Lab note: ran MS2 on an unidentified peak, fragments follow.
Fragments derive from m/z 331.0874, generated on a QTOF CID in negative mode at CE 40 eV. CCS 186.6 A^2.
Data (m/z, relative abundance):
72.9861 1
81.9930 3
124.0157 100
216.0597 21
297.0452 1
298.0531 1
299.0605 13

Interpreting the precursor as [M-H]- gives M = 331.0874 + 1.0073, i.e. 332.0947 Da.
Within 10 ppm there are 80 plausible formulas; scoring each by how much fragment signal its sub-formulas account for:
C10H19F2N2O6P -0.6 ppm, 100%
C15H16N4O3S +1.1 ppm, 100%
C10H19F3N4OS2 -1.7 ppm, 100%
C12H17FN4O4S -2.3 ppm, 100%
C13H18FN2O5P +2.8 ppm, 100%
Coverage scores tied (C15H16N4O3S, C10H19F2N2O6P); formula set to C15H16N4O3S (+1.1 ppm, RDBE 10).
Product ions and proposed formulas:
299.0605 C14H11N4O2S-, loss of methanol (CH4O)
216.0597 C11H10N3S-, loss of C4H5NO3
This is methyl N-({[5-(1-phenylcyclopropyl)-1,3,4-thiadiazol-2-yl]carbamoyl}methyl)carbamate (C15H16N4O3S): COC(=O)NCC(=O)Nc1nnc(C2(c3ccccc3)CC2)s1
